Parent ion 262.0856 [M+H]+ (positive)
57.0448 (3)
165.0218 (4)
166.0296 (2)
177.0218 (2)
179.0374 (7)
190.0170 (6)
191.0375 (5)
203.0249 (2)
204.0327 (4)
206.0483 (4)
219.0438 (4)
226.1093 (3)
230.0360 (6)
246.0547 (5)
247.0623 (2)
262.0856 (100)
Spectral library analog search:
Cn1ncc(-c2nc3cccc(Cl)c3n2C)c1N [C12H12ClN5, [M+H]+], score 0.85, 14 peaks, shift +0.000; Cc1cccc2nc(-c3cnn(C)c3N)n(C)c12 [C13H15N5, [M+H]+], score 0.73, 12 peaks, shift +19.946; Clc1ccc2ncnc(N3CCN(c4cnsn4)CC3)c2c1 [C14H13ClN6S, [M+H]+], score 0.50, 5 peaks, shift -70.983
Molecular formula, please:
C12H12ClN5
Precursor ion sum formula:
C12H13ClN5+
Top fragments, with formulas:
246.0547 C11H9ClN5+, 230.0360 C11H7ClN4+, 165.0218 C8H6ClN2+
Top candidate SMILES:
c1(Cl)ccc2c(c1)nc(-c1cnn(C)c1N)n2C
Which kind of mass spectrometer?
Orbitrap ID-X
Which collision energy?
NCE 15/20/45/60 merged
